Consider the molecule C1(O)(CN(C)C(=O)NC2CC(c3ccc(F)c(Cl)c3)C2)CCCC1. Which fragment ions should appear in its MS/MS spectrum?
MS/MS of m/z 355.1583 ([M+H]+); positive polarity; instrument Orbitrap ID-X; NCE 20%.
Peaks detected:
112.1116 : 1000, 130.1222 : 82, 337.1477 : 481
